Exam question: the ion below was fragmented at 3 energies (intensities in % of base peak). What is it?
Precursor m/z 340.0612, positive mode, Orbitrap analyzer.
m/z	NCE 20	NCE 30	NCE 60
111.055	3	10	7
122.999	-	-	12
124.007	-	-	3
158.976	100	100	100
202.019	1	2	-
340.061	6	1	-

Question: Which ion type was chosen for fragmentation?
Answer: [M+H]+
Question: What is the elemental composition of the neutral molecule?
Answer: C15H15Cl2N3O2
Question: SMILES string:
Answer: CCN(Cc1ccc(Cl)c(Cl)c1)C(=O)c1ccnc(OC)n1
